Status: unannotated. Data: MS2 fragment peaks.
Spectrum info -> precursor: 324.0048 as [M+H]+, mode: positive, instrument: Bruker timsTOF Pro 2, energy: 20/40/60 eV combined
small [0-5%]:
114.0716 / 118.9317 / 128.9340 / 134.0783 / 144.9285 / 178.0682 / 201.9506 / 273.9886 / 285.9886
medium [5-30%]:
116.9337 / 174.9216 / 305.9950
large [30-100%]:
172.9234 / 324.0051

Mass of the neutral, [M+H]+ basis: 324.0048 - 1.0073 = 322.9975 Da
Allowing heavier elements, C11H12BrF2NO3 fits at +2.0 ppm (RDBE 5).
Reading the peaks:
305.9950 C11H11BrF2NO2+, loss of water (H2O)
172.9234 C5H2BrO2+, loss of C6H11F2NO
144.9285 C4H2BrO+, loss of C7H11F2NO2
116.9337 C3H2Br+, loss of C8H11F2NO3
Substructures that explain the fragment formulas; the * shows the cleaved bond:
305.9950 *CC1CN(C(=O)c2occc2Br)CCC1(F)F
172.9234 *C(=O)c1occc1Br
144.9285 *c1occc1Br
All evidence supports C11H12BrF2NO3 with the connectivity O=C(c1occc1Br)N1CCC(F)(F)C(CO)C1.
